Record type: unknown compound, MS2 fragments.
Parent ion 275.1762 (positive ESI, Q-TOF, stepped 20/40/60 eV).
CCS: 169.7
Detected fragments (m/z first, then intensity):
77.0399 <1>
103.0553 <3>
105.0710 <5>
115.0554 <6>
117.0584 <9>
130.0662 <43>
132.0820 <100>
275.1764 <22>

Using [M+H]+, the arithmetic 275.1762 - 1.0073 gives 274.1689 Da for M.
Got 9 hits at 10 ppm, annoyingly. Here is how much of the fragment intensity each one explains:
C9H22N8S +0.4 ppm, 3%
C16H22N2O2 +2.9 ppm, 99%
C14H27O3P -3.1 ppm, 0%
C9H19FN8O +8.5 ppm, 8%
C16H22N2O2 is favoured by the fragmentation data (+2.9 ppm; RDBE 7).
Interpreting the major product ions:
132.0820 C9H10N+, loss of C7H13NO2
130.0662 C9H8N+, loss of C7H15NO2
117.0584 C8H7N+, loss of C8H16NO2
115.0554 C9H7+, loss of C7H16N2O2
105.0710 C8H9+, loss of C8H14N2O2
103.0553 C8H7+, loss of C8H16N2O2
Matched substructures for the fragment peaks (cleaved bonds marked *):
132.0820 *C1Cc2ccccc2CN1
130.0662 *C1Cc2ccccc2CN1
117.0584 *Cc1ccccc1CN*
105.0710 *Cc1ccccc1C*
All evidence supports C16H22N2O2 with the connectivity O=C(NCC1CCOCC1)C1Cc2ccccc2CN1.
